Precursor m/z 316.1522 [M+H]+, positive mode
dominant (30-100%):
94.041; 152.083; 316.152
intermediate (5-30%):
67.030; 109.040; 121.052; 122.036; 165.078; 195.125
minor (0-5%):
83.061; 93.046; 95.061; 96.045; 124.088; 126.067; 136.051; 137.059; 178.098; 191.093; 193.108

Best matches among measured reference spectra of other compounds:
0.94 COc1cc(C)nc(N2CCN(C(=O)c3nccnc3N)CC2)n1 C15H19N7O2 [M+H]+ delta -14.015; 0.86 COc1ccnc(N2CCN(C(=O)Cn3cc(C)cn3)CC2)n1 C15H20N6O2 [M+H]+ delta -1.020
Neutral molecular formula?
C14H17N7O2
Structural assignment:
COc1ccnc(N2CCN(C(=O)c3nccnc3N)CC2)n1
MS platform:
Bruker timsTOF Pro 2
Collision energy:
20/40/60 eV combined
CCS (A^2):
169.2
